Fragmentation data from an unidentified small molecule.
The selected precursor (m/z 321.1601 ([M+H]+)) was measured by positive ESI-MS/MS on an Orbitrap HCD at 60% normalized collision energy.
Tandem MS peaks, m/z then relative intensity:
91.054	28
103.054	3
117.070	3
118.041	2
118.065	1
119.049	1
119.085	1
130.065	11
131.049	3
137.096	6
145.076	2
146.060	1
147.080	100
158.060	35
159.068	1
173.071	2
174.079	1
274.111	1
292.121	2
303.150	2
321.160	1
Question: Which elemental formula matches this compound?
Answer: C20H20N2O2
Question: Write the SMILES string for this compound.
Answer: CCCc1ccc(C(=O)NCc2ccc(-c3ccoc3)nc2)cc1
